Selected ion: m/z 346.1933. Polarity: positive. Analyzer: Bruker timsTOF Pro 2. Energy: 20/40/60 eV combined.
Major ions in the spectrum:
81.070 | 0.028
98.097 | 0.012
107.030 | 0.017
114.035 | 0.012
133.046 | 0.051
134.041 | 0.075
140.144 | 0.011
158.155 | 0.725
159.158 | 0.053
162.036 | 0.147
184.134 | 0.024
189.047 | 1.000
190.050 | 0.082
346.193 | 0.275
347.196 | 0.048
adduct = [M+H]+
formula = C19H24FN3O2
smiles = C(C1CCCCO1)N(CCC)C(=O)c1c[nH]nc1-c1ccccc1F
